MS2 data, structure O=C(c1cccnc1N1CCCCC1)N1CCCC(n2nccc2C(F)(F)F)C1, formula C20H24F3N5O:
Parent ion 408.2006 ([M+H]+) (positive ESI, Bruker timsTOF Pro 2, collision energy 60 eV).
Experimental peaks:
ProductMz	Abund	Ion
92.050	0.07	C6H6N+
119.061	0.05
131.061	0.05
133.077	0.55
135.056	0.10	C7H7N2O+
147.056	0.09	C8H7N2O+
147.092	0.05	C9H11N2+
156.069	0.06
161.072	1.00	C9H9N2O+
169.077	0.05	C11H9N2+
171.092	0.33	C11H11N2+
189.103	0.43	C11H13N2O+
CCS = 184.5
